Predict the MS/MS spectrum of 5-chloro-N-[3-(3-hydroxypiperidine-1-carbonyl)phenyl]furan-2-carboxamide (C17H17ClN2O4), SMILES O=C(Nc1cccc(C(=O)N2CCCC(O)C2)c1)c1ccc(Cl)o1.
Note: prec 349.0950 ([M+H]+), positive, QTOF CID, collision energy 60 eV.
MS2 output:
peak_mz = { 65.0384,72.9841,101.0389,102.0454,128.0499,128.9742,129.0339,129.0569,137.0161,149.0156,156.0447,157.0522,164.0266,184.0398,185.0475,192.0221,220.0157 };
h = { 4,5,6,4,19,100,3,11,3,5,22,24,21,8,8,4,8 };
